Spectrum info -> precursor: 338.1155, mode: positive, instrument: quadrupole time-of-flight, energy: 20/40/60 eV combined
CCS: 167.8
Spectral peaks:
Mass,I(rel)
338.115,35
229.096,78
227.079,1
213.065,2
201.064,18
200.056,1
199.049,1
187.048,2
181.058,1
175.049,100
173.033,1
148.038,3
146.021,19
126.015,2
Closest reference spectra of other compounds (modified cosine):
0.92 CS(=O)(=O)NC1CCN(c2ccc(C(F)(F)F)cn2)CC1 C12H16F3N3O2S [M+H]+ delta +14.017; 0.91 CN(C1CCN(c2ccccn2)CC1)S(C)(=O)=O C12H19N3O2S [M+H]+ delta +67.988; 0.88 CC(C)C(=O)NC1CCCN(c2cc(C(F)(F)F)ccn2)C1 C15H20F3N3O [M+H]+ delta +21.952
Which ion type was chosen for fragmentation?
[M+H]+
Candidate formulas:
C15H16FN3O5 (+2.4 ppm), C13H18F3N3O2S (+3.1 ppm), C15H19N3O4S (-4.2 ppm), C15H17ClFN5O (-6.9 ppm), C12H17F6NO3 (-9.0 ppm); 70 CHNOPSFCl formulas within 10 ppm
Which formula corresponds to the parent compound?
C13H18F3N3O2S
Which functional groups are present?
sulfonamide; pyridine; piperidine; trifluoromethyl
Proposed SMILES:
CN(C1CCN(c2cc(C(F)(F)F)ccn2)CC1)S(C)(=O)=O
Name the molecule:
N-methyl-N-{1-[4-(trifluoromethyl)pyridin-2-yl]piperidin-4-yl}methanesulfonamide
